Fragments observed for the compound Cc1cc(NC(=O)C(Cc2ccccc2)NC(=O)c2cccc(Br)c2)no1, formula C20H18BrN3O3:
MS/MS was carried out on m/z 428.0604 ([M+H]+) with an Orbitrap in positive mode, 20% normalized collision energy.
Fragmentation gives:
302.017, 100 <C15H13BrNO+>; 99.055, 57 <C4H7N2O+>; 182.944, 28 <C7H4BrO+>; 330.012, 9 <C16H13BrNO2+>
